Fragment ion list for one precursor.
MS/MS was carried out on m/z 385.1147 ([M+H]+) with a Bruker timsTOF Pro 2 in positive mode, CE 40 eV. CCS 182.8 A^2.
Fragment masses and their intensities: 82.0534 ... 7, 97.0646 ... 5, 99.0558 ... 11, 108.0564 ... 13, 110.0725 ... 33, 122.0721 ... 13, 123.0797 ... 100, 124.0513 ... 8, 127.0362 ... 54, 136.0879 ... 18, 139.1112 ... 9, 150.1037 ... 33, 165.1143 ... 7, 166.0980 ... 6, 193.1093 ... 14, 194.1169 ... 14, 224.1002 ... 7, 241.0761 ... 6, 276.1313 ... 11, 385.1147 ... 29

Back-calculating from [M+H]+, 385.1147 - 1.0073 yields a neutral mass of 384.1074 Da.
Taking C16H18F2N4O3S from the 156 candidates at 10 ppm (+1.7 ppm error, RDBE 9).
Which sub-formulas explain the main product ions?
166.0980 C8H12N3O+, loss of C8H7F2NO2S
127.0362 C7H5F2+, loss of C9H14N4O3S
82.0534 C4H6N2+, loss of C12H13F2N2O3S
Rough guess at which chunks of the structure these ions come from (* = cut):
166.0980 *CCCN(C(*)=O)c1ccnn1C
127.0362 *Cc1c(F)cccc1F
82.0534 *c1ccnn1C
Match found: C16H18F2N4O3S / Cn1nccc1N1CCCC(NS(=O)(=O)Cc2c(F)cccc2F)C1=O
